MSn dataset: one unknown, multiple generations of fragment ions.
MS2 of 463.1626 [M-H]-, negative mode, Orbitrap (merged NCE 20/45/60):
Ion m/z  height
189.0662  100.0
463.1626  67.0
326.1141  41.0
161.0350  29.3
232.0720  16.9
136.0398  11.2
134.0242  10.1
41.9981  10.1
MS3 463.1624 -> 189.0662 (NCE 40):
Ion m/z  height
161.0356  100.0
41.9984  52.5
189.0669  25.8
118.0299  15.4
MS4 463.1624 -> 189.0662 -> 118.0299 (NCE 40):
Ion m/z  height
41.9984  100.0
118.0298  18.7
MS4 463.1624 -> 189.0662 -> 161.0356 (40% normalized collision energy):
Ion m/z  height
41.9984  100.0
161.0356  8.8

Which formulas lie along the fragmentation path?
C24H23N4O6- -(C14H14N2O4)-> C10H9N2O2- -(C3H5NO)-> C7H4NO-
C24H23N4O6- -(C14H14N2O4)-> C10H9N2O2- -(C2H4)-> C8H5N2O2-
- Empirical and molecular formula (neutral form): C24H24N4O6
- Tentative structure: CCn1c(=O)[nH]c2cc(C(=O)N3CCC(C(=O)Nc4ccc5c(c4)OCO5)CC3)ccc2c1=O
